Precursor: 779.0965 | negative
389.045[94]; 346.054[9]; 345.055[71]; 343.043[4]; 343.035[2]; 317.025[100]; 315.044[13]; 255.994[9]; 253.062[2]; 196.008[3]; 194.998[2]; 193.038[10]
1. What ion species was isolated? [2M-H]-
2. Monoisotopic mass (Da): 390.0522
3. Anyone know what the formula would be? C17H14N2O7S
4. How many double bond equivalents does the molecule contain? 12
5. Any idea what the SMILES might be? c12cc(NS(=O)(=O)c3ccc4c(c3)CC(=O)N4)c(C(=O)O)cc1OCCO2
6. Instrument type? Bruker timsTOF Pro 2
7. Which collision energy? 60 eV
8. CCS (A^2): 252.8
